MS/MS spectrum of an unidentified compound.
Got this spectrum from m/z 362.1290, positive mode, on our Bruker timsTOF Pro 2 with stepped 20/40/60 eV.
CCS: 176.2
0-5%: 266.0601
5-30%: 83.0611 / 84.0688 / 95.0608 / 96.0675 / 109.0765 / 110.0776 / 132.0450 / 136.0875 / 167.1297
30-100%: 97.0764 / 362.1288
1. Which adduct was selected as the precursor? [M+H]+
2. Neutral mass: 361.1209
3. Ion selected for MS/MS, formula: C16H20N5O3S+
4. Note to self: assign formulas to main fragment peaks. 167.1297 C8H15N4+; 136.0875 C7H10N3+; 97.0764 C5H9N2+; 95.0608 C5H7N2+; 83.0611 C4H7N2+
5. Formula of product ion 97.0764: C5H9N2+
6. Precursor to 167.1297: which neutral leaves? C8H5NO3S
7. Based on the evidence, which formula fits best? C16H19N5O3S
8. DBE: 10
9. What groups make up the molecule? secondary amine, sulfonamide, benzene ring, piperazine, imidazole
10. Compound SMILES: Cn1ccnc1C1CNCCN1S(=O)(=O)Cc1noc2ccccc12
11. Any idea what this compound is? 3-({[2-(1-methyl-1H-imidazol-2-yl)piperazin-1-yl]sulfonyl}methyl)-1,2-benzoxazole
